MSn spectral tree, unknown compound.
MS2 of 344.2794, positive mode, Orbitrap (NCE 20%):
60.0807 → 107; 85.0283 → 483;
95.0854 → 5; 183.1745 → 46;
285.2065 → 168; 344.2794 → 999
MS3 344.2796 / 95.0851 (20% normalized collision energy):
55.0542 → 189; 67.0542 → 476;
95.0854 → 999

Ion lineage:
C19H38NO4+, minus C12H27NO4 gives C7H11+
- The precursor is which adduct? [M]+
- What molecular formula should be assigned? C19H38NO4+
- 2D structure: CCCCCCCCCCCC(=O)OC(CC(=O)O)C[N+](C)(C)C
- Name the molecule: Lauroylcarnitine
